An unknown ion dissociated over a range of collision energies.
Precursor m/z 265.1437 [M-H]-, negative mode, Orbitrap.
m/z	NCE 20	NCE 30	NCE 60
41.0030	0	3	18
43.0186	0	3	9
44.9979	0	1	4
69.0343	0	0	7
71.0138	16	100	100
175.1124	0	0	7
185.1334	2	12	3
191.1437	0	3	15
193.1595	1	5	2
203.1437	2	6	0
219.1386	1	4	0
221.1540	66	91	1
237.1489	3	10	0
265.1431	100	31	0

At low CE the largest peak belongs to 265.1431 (C15H21O4-); by high CE, 71.0138 (C3H3O2-) is largest.
Question: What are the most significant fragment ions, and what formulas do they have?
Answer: 221.1540 C14H21O2-, 191.1437 C13H19O-, 185.1334 C14H17-, 71.0138 C3H3O2-, 41.0030 C2HO-
Question: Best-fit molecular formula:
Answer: C15H22O4
Question: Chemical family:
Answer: Naphthofurans
Question: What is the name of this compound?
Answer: 1,9b-dihydroxy-6,6,9a-trimethyl-1,5,5a,7,8,9-hexahydrobenzo[e][2]benzofuran-3-one
Question: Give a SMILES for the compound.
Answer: CC1(C)CCCC2(C)C1CC=C1C(=O)OC(O)C12O
Question: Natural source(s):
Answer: Warburgia ugandensis
